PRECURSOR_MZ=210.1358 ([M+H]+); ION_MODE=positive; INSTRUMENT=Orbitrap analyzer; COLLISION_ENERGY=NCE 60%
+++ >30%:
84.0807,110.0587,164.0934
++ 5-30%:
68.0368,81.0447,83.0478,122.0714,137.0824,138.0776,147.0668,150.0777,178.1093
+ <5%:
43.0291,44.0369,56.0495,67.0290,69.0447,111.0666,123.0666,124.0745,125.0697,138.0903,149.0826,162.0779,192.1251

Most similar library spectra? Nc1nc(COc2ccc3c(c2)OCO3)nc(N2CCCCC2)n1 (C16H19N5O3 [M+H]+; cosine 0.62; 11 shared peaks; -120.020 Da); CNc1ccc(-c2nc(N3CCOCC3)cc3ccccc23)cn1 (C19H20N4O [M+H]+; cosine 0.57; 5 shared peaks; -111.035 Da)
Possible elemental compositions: C6H16FN5O2 (-1.3 ppm), C7H20N3O2P (-3.8 ppm), C9H15N5O (+4.1 ppm), C8H20ClN3O (-4.6 ppm)
Molecular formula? C9H15N5O
